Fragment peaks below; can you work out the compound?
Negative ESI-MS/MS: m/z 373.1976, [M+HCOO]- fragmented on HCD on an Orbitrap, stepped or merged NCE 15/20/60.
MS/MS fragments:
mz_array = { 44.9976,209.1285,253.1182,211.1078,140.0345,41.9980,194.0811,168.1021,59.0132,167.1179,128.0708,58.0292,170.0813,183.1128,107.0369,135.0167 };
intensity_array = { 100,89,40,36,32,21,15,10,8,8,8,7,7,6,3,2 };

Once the [M+HCOO]- adduct is accounted for, M = 373.1976 - 44.9982 = 328.1994 Da.
The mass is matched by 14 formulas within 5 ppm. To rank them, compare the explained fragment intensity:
C16H28N2O5 -1.3 ppm, 100%
C17H29FN2OS +2.8 ppm, 89%
C9H25FN8O4 +3.4 ppm, 71%
Highest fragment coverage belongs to C16H28N2O5, which deviates by -1.3 ppm and has RDBE 4.
Fragment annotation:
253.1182 C12H17N2O4-, loss of C5H12O3
211.1078 C10H15N2O3-, loss of C7H14O4
209.1285 C11H17N2O2-, loss of C6H12O5
194.0811 C10H12NO3-, loss of C7H17NO4
140.0345 C6H6NO3-, loss of C11H23NO4
44.9976 CHO2-, loss of C16H28N2O5
41.9980 CNO-, loss of C16H29NO6; cyanate
Structure: CCCC(NC(=O)OC(C)(C)C)C(OC(C)=O)C(=O)NC1CC1 (C16H28N2O5).
Compound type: Carboxylic acids and derivatives / Amino acids, peptides, and analogues
